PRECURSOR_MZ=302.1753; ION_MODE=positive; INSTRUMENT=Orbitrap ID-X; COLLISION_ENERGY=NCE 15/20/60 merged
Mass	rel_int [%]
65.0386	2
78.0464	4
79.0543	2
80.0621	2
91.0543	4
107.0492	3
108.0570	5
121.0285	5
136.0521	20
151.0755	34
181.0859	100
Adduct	[M+H]+
Precursor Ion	C18H24NO3+
Formula	C18H23NO3
Rdbe	8
Name	1-phenyl-N-(2,4,5-trimethoxybenzyl)ethanamine
Smiles	C(NC(C)c1ccccc1)c1cc(OC)c(OC)cc1OC
